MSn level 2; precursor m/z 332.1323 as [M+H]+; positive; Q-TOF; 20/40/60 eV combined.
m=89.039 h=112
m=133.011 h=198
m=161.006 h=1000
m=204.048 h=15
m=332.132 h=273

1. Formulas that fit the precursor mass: C18H21NO3S (+2.4 ppm), C13H22ClN5OS (+5.0 ppm), C13H25ClF2NO2P (-8.8 ppm); 54 CHNOPSFCl formulas within 10 ppm
2. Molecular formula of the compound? C18H21NO3S
3. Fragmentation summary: 161.006 C9H5OS+; 133.011 C8H5S+
4. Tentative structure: O=C(c1cc2ccccc2s1)N1CCOCC2(CCOCC2)C1
